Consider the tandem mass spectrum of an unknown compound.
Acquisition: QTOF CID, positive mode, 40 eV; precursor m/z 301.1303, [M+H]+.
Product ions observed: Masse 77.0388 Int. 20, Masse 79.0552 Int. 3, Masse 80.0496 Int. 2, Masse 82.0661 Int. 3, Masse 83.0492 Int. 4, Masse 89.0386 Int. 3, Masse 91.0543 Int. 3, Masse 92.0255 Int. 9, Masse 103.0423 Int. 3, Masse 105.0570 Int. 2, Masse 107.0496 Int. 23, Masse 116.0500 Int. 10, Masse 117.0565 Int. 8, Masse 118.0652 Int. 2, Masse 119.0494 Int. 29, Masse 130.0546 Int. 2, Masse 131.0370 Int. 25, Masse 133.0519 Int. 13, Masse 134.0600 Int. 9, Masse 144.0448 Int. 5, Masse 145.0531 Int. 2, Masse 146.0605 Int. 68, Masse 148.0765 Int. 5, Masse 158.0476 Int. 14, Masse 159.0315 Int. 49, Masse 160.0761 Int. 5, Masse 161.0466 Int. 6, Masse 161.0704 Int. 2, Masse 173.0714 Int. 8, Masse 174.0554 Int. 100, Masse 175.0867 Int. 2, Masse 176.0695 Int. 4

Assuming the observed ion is [M+H]+, M is 301.1303 - 1.0073 = 300.1230 Da.
Candidates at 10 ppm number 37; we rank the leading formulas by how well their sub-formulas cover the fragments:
C15H16N4O3 +2.6 ppm, 98%
C9H17N8O2P +6.0 ppm, 98%
C10H17ClN8O +5.5 ppm, 94%
Parsimony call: C15H16N4O3 (+2.6 ppm, RDBE 10) beats C9H17N8O2P, which covers the fragments equally but needs more heteroatom kinds.
Breaking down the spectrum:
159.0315 C7H3N4O+, loss of C8H14O2
158.0476 C9H6N2O+, loss of C6H11N2O2
131.0370 C6H3N4+, loss of C9H14O3
107.0496 C7H7O+, loss of C8H10N4O2
77.0388 C6H5+, loss of C9H12N4O3; phenyl
Bond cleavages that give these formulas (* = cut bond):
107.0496 *c1cccc(OC)c1
77.0388 *c1cccc(*)c1
The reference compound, COc1cccc(-n2cc(C(=O)N3C4COCC3C4)nn2)c1, has the formula C15H16N4O3.
